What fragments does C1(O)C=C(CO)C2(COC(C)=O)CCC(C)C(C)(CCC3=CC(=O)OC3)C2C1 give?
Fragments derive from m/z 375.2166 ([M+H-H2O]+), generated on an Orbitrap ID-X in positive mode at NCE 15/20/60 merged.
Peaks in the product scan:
+++, above 30% of base peak at m/z 315.1952 [C20H27O3+],297.1849 [C20H25O2+].
++, 5-30% at m/z 279.1738 [C20H23O+],269.1896 [C19H25O+],251.1792 [C19H23+],205.1219 [C13H17O2+],157.1006 [C12H13+],145.1007 [C11H13+],131.0852 [C10H11+],129.0695 [C10H9+],119.0853 [C9H11+],117.0693 [C9H9+],107.0851 [C8H11+],105.0695 [C8H9+],95.0851 [C7H11+],93.0695 [C7H9+],91.0538 [C7H7+],81.0695 [C6H9+],79.0538 [C6H7+],67.0538 [C5H7+].
